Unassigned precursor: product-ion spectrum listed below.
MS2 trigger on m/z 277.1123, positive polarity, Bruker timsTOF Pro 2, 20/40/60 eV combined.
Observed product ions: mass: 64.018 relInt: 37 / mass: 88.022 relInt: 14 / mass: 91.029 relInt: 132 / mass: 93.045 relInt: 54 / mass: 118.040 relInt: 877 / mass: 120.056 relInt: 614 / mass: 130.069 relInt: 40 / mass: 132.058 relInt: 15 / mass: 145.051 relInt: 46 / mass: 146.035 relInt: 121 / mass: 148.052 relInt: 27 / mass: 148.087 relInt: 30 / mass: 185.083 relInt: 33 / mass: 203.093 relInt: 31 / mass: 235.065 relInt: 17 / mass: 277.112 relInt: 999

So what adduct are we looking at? [M+H]+
What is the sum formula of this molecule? C13H16N4OS
Proposed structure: CC1CN(C(=O)c2nccn3ccnc23)CC(C)S1
